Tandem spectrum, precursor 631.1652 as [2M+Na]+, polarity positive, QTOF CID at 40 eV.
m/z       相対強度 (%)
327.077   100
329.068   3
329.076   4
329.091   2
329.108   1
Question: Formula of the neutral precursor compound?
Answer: C15H16N2O3S
Question: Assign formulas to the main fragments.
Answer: 327.077 C15H16N2NaO3S+
